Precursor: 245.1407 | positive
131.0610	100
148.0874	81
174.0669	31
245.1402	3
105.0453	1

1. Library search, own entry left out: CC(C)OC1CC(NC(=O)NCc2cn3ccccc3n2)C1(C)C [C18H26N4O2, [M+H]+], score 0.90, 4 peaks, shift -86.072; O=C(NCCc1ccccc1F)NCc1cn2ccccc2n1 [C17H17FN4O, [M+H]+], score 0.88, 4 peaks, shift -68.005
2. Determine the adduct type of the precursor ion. [M+H]+
3. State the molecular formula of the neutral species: C13H16N4O
4. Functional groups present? urea; pyridine; imidazole
5. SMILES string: C=C(C)CNC(=O)NCc1cn2ccccc2n1
6. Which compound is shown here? 1-({imidazo[1,2-a]pyridin-2-yl}methyl)-3-(2-methylprop-2-en-1-yl)urea
7. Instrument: Bruker timsTOF Pro 2
8. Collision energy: 20 eV
